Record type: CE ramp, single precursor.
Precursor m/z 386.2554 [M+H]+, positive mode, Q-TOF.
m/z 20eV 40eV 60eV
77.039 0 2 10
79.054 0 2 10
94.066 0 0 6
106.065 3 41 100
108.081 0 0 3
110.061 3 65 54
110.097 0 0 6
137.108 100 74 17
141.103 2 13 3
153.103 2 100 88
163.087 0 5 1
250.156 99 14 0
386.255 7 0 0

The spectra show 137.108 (C8H13N2+) as the strongest signal at low energy, with 106.065 (C7H8N+) taking its place at high energy.
What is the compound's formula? C21H31N5O2
Proposed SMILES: Cc1ccc(CN(C)C(=O)NCC2CCN(Cc3nc(C)c(C)o3)CC2)nc1
